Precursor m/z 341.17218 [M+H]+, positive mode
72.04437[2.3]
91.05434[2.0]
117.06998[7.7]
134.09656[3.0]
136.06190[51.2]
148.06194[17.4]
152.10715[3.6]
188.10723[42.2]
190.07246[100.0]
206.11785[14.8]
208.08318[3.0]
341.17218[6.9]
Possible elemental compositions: C17H20N6O2 (+0.4 ppm), C14H29O7P (-0.5 ppm), C22H25FS (-3.5 ppm), C12H20F4N6O (+4.2 ppm), C16H24N2O6 (+4.3 ppm); 26 CHNOPSFCl formulas within 5 ppm. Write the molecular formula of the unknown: C17H20N6O2. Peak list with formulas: 190.07246 C8H8N5O+; 188.10723 C12H14NO+; 136.06190 C5H6N5+. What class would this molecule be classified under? Organic acids and derivatives > Carboxylic acids and derivatives. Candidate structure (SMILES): O=C(CCNc1ncnc2nc[nH]c12)NC(CO)Cc1ccccc1. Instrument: Orbitrap ID-X. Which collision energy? NCE 30.
